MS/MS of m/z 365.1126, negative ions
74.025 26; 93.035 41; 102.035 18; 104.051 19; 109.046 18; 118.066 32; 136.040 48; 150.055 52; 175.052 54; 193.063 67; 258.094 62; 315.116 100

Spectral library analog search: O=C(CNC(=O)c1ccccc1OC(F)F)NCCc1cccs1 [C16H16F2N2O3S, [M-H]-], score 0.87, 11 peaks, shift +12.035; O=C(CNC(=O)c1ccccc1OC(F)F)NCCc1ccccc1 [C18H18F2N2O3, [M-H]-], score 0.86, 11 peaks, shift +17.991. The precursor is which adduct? [M-H]-. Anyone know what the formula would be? C18H17F3N2O3. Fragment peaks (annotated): 315.116 C17H16FN2O3-, 193.063 C9H9N2O3-, 150.055 C8H8NO2-, 136.040 C7H6NO2-, 93.035 C6H5O-. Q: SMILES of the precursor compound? O=C(CNC(=O)c1ccccc1OC(F)F)NCCc1ccccc1F. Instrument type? Bruker timsTOF Pro 2. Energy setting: 40 eV. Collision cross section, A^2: 177.6.
